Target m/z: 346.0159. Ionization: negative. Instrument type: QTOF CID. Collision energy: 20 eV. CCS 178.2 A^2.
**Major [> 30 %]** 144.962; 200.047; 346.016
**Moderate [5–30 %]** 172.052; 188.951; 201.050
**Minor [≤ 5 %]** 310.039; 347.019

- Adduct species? [M-H]-
- Enter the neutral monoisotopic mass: 347.0228
- Candidate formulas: C16H11Cl2N3O2 (+1.0 ppm), C9H12F2NO9P (+4.0 ppm), C11H11Cl2F4N3O (+4.7 ppm), C12H11F2N3O3S2 (+6.3 ppm), C16H10FNO5S (-9.2 ppm); 121 CHNOPSFCl formulas within 10 ppm
- What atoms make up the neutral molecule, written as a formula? C16H11Cl2N3O2
- Compound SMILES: Nc1nc(COC(=O)c2c(Cl)cccc2Cl)nc2ccccc12
